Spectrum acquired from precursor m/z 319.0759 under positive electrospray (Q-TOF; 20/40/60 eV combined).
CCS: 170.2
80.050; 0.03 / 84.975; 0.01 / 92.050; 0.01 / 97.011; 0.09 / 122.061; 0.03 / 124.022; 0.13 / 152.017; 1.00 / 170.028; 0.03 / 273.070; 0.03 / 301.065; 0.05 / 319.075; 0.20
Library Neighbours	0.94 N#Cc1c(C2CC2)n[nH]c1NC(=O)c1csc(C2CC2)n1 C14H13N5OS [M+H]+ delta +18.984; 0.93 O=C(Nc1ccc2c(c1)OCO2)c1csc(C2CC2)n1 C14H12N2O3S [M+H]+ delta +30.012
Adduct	[M+H]+
Neutral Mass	318.0674
Candidate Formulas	C9H13F3N2O7 (+3.6 ppm), C15H14N2O4S (+3.8 ppm), C7H10F4N6O4 (-4.2 ppm), C14H17F2O2PS (+9.8 ppm); 81 CHNOPSFCl formulas within 10 ppm
Formula	C15H14N2O4S
Smiles	O=C(O)COc1cccc(NC(=O)c2csc(C3CC3)n2)c1
